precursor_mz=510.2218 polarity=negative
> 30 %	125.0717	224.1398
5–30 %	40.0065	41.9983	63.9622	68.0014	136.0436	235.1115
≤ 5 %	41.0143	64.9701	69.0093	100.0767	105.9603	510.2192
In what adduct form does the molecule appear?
[M-H]-
Which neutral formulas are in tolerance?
C22H36ClF6NO3 (+0.6 ppm), C23H37N5O4S2 (+0.7 ppm), C24H30FN9OS (+2.5 ppm); 134 CHNOPSFCl formulas within 5 ppm
Which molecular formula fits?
C23H37N5O4S2
Peak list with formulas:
224.1398 C11H18N3O2-, 125.0717 C6H9N2O-, 68.0014 C2N2O-, 63.9622 O2S-, 40.0065 CN2-
How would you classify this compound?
Benzenoids / Benzene and substituted derivatives
Identify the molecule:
Litronesib
Annotated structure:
C(C)(C)(C)C(=O)NC1=NN(C(=O)C(C)(C)C)C(CNS(=O)(=O)CCNCC)(c2ccccc2)S1
Which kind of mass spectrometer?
Orbitrap ID-X, MSn scans merged into one pseudo-MS2
Which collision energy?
NCE 20/30/40/60 merged
